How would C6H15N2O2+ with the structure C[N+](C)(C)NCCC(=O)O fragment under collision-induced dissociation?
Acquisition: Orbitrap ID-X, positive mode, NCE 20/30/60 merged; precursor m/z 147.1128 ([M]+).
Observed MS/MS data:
Strong (above 30% of base peak): [58.0650 [C3H8N+], 59.0728 [C3H9N+], 147.1129 [C6H15N2O2+]]
